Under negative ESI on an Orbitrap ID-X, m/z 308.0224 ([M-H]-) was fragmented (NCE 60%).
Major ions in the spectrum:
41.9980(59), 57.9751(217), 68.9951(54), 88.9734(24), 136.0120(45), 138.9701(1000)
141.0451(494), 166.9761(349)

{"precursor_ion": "C12H5F3N5S-", "formula": "C12H6F3N5S", "groups": "benzene ring; indole; trifluoromethyl", "smiles": "n1nc(C(F)(F)F)n2nc(-c3c[nH]c4ccccc34)sc12"}
